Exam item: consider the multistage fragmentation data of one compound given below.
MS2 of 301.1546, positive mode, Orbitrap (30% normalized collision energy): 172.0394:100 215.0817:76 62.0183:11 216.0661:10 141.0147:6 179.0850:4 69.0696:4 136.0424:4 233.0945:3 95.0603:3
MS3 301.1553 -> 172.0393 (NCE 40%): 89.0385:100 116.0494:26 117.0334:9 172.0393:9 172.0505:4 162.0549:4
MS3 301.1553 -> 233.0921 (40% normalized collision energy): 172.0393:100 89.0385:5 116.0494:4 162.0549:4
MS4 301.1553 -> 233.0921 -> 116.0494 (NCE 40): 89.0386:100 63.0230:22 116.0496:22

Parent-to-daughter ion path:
C17H21N2O3+ -(C7H15NO)-> C10H6NO2+
C17H21N2O3+ -(C5H8)-> C12H13N2O3+ -(C4H7NO3)-> C8H6N+
Adduct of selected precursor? [M+H]+
What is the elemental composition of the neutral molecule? C17H20N2O3
Inferred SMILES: CCC1(C)COCCN1C(=O)c1ccc(-c2cnco2)cc1
